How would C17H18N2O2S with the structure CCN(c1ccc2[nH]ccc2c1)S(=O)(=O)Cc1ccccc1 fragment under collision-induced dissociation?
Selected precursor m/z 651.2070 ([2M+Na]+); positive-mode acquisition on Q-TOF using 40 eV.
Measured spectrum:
MAJOR: [179.0145 [C7H8NaO2S+] 337.0984 [C17H18N2NaO2S+]]
MODERATE: [159.0921 [C10H11N2+]]
MINOR: [181.0739 [C10H10N2Na+]]
Collision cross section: 236.1
